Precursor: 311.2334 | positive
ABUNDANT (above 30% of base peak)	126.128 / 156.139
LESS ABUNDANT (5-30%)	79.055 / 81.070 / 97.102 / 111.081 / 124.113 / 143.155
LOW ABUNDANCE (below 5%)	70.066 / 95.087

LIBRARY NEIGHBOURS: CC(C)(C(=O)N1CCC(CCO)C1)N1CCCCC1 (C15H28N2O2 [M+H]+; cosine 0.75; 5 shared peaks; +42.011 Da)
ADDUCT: [M+H]+
NEUTRAL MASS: 310.2256
FORMULA: C17H30N2O3
SMILES: CC(NC(=O)C1(C(=O)O)CCCCCC1)C1CCN(C)CC1
INSTRUMENT: Bruker timsTOF Pro 2
COLLISION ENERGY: 40 eV
CCS: 174.5
